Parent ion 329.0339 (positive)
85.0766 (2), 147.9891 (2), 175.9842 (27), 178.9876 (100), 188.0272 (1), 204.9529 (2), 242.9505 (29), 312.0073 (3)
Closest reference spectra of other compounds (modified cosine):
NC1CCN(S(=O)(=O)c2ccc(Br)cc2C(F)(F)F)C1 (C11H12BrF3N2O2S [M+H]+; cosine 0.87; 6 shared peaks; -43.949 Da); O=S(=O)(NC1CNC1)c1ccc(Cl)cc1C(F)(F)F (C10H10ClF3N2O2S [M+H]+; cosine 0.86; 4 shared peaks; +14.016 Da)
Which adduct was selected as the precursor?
[M+H]+
Anyone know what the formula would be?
C11H12ClF3N2O2S
What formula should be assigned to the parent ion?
C11H13ClF3N2O2S+
Interpreted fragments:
242.9505 C7H3ClF3O2S+, 178.9876 C7H3ClF3+
Elucidated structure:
NC1CCN(S(=O)(=O)c2ccc(Cl)cc2C(F)(F)F)C1
Instrument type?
Bruker timsTOF Pro 2
Collision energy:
40 eV
CCS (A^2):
167.4
